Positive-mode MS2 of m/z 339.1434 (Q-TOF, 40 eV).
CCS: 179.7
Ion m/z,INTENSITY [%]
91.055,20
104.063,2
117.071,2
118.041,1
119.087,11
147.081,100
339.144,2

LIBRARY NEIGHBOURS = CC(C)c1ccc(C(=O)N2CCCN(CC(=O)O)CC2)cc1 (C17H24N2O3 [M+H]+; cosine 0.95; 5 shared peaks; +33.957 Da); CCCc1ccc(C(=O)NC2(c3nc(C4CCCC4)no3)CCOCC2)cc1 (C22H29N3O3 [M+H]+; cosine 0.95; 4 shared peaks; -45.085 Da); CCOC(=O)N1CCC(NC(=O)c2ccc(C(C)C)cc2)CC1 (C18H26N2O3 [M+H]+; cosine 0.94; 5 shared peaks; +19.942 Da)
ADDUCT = [M+H]+
FORMULA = C16H17F3N4O
SMILES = CCCc1ccc(C(=O)N2CCn3c(nnc3C(F)(F)F)C2)cc1
